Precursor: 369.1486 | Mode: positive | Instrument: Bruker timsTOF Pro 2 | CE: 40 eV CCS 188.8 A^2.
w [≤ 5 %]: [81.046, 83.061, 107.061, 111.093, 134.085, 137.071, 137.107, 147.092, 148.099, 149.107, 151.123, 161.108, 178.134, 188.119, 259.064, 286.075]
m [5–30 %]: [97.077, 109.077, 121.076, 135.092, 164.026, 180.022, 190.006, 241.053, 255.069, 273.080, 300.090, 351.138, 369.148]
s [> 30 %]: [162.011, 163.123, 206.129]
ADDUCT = [M+H]+
FORMULA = C20H21ClN4O
GROUPS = amide; benzene ring; pyridine; piperidine; imidazole; aryl chloride
SMILES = c1(Cl)ccc2ccc(C(=O)N3CCCCC3c3nccn3CC)nc2c1
